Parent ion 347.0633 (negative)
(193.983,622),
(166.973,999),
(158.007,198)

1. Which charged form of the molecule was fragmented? [M-H]-
2. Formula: C17H17ClN2O2S
3. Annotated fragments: 193.983 C9H5ClNS-; 158.007 C9H4NS-
4. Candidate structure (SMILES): C1CC2CC(C(=O)O)C1N2Cc1nc(-c2cccc(Cl)c2)cs1
5. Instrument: Bruker timsTOF Pro 2
6. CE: 60 eV
7. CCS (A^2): 192.3
